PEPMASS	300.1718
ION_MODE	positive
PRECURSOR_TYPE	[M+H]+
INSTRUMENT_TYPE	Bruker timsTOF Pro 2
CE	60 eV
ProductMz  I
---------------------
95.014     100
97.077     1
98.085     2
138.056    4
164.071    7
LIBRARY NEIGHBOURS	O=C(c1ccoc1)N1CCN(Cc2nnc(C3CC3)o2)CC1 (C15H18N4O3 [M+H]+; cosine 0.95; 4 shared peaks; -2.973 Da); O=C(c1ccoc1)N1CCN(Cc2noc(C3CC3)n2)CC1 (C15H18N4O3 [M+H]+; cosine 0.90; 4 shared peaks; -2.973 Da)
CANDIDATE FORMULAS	C9H23ClFN7O (+2.9 ppm), C17H21N3O2 (+3.8 ppm), C12H27FNO4P (-5.5 ppm), C12H22ClN7 (+6.7 ppm); 22 CHNOPSFCl formulas within 10 ppm
FORMULA	C17H21N3O2
FRAGMENTS	164.071 C9H10NO2+, 138.056 C7H8NO2+, 95.014 C5H3O2+
SMILES	Cc1cccc(CCN2CCN(C(=O)c3ccco3)CC2)n1
